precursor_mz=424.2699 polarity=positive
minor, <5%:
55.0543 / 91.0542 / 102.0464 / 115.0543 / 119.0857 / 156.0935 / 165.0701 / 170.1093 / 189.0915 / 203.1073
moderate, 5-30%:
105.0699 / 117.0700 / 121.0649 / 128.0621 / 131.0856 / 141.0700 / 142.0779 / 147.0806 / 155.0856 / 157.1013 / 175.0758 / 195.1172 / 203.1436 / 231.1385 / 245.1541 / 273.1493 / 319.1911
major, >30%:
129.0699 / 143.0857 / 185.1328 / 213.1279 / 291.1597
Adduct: [M+NH4]+
Formula: C23H34O6
Fragments: 291.1597 C17H23O4+; 185.1328 C14H17+; 143.0857 C11H11+
Class: Lipids and lipid-like molecules > Prenol lipids > Terpene lactones
Groups: ester; lactone
Smiles: C=C1C(=O)OC2CC(C)=C(C(C)CCCOC(C)=O)C(OC(=O)CC(C)CC)C12
Instrument: Orbitrap ID-X, MSn scans merged into one pseudo-MS2
Collision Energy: NCE 15/20/40/60 merged
